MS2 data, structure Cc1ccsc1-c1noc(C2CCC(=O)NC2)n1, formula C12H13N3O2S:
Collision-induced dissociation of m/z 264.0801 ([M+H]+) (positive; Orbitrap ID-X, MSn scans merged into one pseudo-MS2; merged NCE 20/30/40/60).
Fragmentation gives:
55.0177 83
55.0540 13
70.0649 23
98.0597 100
112.0213 11
126.0545 43
139.0321 21
188.0647 5
220.0538 7
264.0802 19
